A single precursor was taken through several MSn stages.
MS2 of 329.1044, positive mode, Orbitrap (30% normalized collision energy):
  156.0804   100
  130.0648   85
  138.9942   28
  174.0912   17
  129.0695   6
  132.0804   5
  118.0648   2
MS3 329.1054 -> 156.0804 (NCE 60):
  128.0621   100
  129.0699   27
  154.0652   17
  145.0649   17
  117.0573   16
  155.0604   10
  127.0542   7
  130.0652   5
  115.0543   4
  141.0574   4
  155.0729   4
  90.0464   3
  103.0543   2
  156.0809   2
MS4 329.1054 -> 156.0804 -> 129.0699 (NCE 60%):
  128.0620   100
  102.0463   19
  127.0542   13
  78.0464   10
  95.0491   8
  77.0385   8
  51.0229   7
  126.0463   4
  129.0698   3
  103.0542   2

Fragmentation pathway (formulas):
C18H18ClN2O2+ -(C7H8ClNO2)-> C11H10N+ -(CHN)-> C10H9+
{"adduct": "[M+H]+", "formula": "C18H17ClN2O2", "smiles": "O=C(NC(CO)Cc1c[nH]c2ccccc12)c1ccc(Cl)cc1"}
